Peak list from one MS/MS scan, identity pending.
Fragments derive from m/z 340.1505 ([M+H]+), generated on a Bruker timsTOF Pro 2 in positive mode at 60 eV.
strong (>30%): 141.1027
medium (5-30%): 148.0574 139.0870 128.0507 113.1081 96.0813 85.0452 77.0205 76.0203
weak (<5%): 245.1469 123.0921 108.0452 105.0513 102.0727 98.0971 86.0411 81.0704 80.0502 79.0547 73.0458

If [M+H]+ is correct, the neutral compound is 340.1505 - 1.0073 = 339.1432 Da.
Accurate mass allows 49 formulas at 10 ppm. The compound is C13H23F2N3O3S (+1.2 ppm, 3 rings plus double bonds).
Fragment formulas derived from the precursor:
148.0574 C6H8F2NO+, loss of C7H16N2O2S
141.1027 C7H13N2O+, loss of C6H11F2NO2S
139.0870 C7H11N2O+, loss of C6H13F2NO2S
128.0507 C6H7FNO+, loss of C7H17FN2O2S
113.1081 C6H13N2+, loss of C7H11F2NO3S
96.0813 C6H10N+, loss of C7H14F2N2O3S
85.0452 C5H6F+, loss of C8H18FN3O3S
77.0205 C3H3F2+, loss of C10H21N3O3S
73.0458 C4H6F+, loss of C9H18FN3O3S
Here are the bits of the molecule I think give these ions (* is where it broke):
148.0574 *C(=O)N1CCC(F)(F)CC1
141.1027 *NCC1CCCCN1C(*)=O
139.0870 *NCC1CCCCN1C(*)=O
113.1081 *NCC1CCCCN1*
This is N-{[1-(4,4-difluoropiperidine-1-carbonyl)piperidin-2-yl]methyl}methanesulfonamide (C13H23F2N3O3S): CS(=O)(=O)NCC1CCCCN1C(=O)N1CCC(F)(F)CC1
